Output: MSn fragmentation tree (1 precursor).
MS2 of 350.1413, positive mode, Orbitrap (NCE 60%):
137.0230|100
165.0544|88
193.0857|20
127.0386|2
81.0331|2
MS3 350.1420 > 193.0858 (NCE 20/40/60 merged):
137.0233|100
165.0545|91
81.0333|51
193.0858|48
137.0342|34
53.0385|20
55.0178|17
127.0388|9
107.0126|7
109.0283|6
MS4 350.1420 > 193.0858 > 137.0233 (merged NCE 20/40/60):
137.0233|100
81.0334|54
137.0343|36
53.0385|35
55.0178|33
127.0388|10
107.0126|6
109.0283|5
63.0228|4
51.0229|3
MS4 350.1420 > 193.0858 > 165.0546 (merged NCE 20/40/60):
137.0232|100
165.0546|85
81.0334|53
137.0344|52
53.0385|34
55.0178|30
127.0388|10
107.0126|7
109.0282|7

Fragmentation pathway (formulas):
C18H24NO4S+ -(C7H11NOS)-> C11H13O3+ -(C4H8)-> C7H5O3+
C18H24NO4S+ -(C7H11NOS)-> C11H13O3+ -(C2H4)-> C9H9O3+
Adduct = [M+H]+
Formula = C18H23NO4S
Smiles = CCOc1ccc(C(=O)NCC(OC)c2ccsc2)cc1OCC
